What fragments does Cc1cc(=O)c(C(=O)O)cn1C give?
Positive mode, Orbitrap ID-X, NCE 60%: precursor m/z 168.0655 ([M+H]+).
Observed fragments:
42.0337  32
53.0384  70
56.0492  55
65.0383  12
67.0176  100
67.0539  24
82.0285  23
82.0649  7 [C5H8N+]
84.0442  9
93.0333  3 [C6H5O+]
93.0571  4 [C6H7N+]
94.0649  39 [C6H8N+]
95.0490  2
106.0650  52 [C7H8N+]
109.0283  8
122.0600  40 [C7H8NO+]
150.0551  4 [C8H8NO2+]
168.0657  16 [C8H10NO3+]
